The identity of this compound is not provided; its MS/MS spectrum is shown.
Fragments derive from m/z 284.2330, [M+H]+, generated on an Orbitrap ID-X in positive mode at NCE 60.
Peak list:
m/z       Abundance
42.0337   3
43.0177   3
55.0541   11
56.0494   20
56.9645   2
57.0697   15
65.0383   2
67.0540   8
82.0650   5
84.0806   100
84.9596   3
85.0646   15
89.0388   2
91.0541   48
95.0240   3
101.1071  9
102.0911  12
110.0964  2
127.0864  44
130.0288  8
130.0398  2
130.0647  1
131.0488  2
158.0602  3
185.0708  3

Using [M+H]+, the arithmetic 284.2330 - 1.0073 gives 283.2257 Da for M.
2 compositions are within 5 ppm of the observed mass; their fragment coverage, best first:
C15H29N3O2 -0.9 ppm, 76%
C8H26FN9O +4.6 ppm, 11%
Result: C15H29N3O2 explains the most MS/MS signal at -0.9 ppm, RDBE 3.
Main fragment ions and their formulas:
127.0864 C6H11N2O+, loss of C9H19NO
85.0646 C5H9O+, loss of C10H21N3O
84.0806 C5H10N+, loss of C10H20N2O2; tetrahydropyridinium (piperidine type)
57.0697 C4H9+, loss of C11H21N3O2; butyl cation
56.0494 C3H6N+, loss of C12H24N2O2
Bond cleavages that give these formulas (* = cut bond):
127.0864 *C(=O)NC1CCN(*)CC1
85.0646 *CC1CCCO1
57.0697 *C(C)(C)C
Best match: CC(C)(C)N1CCC(NC(=O)NCC2CCCO2)CC1 [C15H29N3O2]
Note: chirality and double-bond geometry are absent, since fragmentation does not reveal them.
